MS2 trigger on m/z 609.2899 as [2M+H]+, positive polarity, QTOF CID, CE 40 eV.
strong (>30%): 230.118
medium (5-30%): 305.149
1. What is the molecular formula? C16H20N2O4
2. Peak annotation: 305.149 C16H21N2O4+; 230.118 C14H16NO2+
3. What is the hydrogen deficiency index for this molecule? 8
4. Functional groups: carboxylic acid, amide, benzene ring
5. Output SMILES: O=C(O)CNC(=O)c1ccc(CNC(=O)C2CCCC2)cc1
6. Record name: 2-({4-[(cyclopentylformamido)methyl]phenyl}formamido)acetic acid
